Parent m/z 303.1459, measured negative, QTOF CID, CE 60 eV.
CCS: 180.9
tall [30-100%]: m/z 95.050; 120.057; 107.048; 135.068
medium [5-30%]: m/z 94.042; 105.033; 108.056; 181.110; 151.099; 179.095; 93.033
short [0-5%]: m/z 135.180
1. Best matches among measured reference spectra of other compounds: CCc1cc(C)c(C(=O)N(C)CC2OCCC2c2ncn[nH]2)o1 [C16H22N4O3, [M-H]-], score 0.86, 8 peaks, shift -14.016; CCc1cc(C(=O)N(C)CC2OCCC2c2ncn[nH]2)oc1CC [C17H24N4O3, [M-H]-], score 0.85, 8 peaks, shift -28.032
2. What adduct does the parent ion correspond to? [M-H]-
3. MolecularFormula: C15H20N4O3
4. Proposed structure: [nH]1ncnc1C1CCOC1CN(C)C(=O)c1oc(C)cc1C
